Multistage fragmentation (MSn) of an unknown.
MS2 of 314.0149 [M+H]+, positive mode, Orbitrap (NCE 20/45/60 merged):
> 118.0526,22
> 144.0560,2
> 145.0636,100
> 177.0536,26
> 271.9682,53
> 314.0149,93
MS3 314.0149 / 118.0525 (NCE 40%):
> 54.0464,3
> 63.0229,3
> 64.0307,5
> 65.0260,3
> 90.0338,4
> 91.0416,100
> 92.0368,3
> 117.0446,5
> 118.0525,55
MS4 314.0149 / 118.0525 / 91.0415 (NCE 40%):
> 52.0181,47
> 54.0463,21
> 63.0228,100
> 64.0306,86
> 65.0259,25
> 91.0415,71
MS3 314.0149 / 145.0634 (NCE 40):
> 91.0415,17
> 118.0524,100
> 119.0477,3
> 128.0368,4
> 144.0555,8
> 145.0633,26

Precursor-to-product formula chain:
C11H13IN3+, minus C3H6I gives C8H7N3+
Q: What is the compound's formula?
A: C11H12IN3
Q: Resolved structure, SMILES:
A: CC(C)Nc1ncnc2ccc(I)cc12
Q: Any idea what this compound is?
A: 6-iodo-N-(propan-2-yl)quinazolin-4-amine
